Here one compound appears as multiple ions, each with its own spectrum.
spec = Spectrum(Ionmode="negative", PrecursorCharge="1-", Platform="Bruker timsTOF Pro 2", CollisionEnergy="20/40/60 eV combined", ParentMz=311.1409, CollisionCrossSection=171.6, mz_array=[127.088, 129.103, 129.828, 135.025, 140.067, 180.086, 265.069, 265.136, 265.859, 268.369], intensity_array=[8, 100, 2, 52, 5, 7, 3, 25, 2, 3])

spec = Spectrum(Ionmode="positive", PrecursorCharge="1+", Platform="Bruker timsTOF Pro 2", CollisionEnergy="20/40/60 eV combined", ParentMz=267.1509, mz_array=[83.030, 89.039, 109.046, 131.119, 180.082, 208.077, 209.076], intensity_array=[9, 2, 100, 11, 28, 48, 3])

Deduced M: 266.1427 from 311.1409 as [M+HCOO]-, 266.1436 from 267.1509 as [M+H]+.
formula	C14H19FN2O2
fragments	from the [M+HCOO]- precursor, 265.136 C14H18FN2O2-; 180.086 C10H11FNO-; 135.025 C8H4FO-; 129.103 C6H13N2O-; 127.088 C6H11N2O-
smiles	CC(C)NC(=O)CN(C)C(=O)Cc1ccc(F)cc1
